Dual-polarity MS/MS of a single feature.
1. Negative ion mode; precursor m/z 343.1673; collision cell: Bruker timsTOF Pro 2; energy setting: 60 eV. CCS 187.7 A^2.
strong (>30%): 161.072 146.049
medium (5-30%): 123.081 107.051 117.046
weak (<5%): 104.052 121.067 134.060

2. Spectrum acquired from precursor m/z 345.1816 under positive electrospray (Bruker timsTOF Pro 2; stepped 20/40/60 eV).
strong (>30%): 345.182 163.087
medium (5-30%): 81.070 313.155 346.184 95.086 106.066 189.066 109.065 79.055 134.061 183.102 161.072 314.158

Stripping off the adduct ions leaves 344.1746 from 343.1673 as [M-H]-, 344.1743 from 345.1816 as [M+H]+.
1. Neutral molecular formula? C19H24N2O4
2. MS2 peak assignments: from the [M+H]+ precursor, 313.155 C18H21N2O3+; 163.087 C9H11N2O+; 106.066 C7H8N+; 95.086 C7H11+; 81.070 C6H9+
3. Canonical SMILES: COC(=O)CC1(CC(=O)Nc2cccc3c2CN(C)C3=O)CCCC1
